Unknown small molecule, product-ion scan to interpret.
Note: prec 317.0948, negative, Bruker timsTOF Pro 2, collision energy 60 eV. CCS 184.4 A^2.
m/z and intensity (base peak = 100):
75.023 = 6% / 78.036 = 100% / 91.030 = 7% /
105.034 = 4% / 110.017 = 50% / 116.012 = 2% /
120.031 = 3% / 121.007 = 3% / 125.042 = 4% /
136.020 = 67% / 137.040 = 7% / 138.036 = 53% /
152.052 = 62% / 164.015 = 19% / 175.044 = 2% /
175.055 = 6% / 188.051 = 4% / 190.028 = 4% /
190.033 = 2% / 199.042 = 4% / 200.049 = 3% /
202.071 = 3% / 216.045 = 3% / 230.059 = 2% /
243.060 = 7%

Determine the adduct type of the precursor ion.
[M-H]-
Which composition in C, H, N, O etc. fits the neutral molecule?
C16H15FN2O4
Moieties:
carboxylic acid; amide; methoxy; benzene ring; pyridine; aryl fluoride
Connectivity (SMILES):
COc1ccc(C(C)NC(=O)c2cccc(C(=O)O)n2)cc1F
Name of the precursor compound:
6-{[1-(3-fluoro-4-methoxyphenyl)ethyl]carbamoyl}pyridine-2-carboxylic acid
